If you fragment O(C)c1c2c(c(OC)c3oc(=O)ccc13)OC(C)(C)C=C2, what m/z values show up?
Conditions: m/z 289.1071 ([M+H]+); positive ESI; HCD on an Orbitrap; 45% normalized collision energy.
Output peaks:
259.0603 999 C14H11O5+
257.0810 284 C15H13O4+
243.0654 254 C14H11O4+
242.0576 186 C14H10O4+
231.0655 167 C13H11O4+
273.0764 122 C15H13O5+
244.0369 107 C13H8O5+
241.0498 104 C14H9O4+
274.0841 93 C15H14O5+
289.1079 84 C16H17O5+
233.0445 51 C12H9O5+
213.0550 41 C13H9O3+
229.0498 32 C13H9O4+
228.0419 31 C13H8O4+
197.0596 28 C13H9O2+
185.0598 27 C12H9O2+
